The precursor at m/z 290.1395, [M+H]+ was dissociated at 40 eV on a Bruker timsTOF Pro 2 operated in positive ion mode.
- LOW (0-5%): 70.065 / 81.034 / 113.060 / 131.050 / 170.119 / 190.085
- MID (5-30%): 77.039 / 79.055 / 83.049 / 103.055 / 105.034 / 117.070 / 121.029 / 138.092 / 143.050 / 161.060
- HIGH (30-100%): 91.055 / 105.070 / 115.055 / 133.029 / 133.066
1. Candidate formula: C16H19NO4
2. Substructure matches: ester; amide; methoxy; benzene ring
3. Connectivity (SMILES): COC(=O)C1(CNC(=O)c2ccccc2OC2CC2)CC1
